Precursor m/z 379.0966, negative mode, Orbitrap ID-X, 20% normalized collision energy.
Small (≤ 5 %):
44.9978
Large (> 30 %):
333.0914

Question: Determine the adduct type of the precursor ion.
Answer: [M+HCOO]-
Question: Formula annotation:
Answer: C16H18N2O4S
Question: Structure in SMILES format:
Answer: COc1cc(C(=O)NN=Cc2ccsc2C)cc(OC)c1OC
